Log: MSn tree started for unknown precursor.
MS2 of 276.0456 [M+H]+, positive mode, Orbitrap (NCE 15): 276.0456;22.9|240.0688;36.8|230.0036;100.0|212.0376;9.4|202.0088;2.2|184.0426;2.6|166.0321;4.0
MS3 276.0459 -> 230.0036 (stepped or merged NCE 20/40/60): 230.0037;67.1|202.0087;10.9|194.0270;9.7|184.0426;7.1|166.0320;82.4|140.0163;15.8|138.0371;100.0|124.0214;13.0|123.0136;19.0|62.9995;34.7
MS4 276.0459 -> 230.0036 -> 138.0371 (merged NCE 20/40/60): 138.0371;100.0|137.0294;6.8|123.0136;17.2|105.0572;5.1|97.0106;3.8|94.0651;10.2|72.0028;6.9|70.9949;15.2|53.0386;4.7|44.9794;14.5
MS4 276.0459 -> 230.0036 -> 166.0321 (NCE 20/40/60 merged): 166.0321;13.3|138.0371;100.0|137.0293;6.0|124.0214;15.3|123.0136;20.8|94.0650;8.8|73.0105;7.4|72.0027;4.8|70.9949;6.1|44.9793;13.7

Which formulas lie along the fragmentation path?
C11H15ClNO3S+ -(C2H6O)-> C9H9ClNO2S+ -(C2HClO2)-> C7H8NS+
C11H15ClNO3S+ -(C2H6O)-> C9H9ClNO2S+ -(CHClO)-> C8H8NOS+
1. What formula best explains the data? C11H14ClNO3S
2. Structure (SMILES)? CCOC(=O)C(=C(O)C(C)Cl)c1nc(C)cs1
